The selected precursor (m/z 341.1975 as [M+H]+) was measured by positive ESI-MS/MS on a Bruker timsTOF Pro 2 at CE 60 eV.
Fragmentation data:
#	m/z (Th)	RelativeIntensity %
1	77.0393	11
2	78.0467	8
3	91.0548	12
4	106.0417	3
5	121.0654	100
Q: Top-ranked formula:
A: C19H24N4O2
Q: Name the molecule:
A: 1-[(4-methoxyphenyl)methyl]-4-(5-methylpyrazine-2-carbonyl)-1,4-diazepane
Q: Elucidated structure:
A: COc1ccc(CN2CCCN(C(=O)c3cnc(C)cn3)CC2)cc1
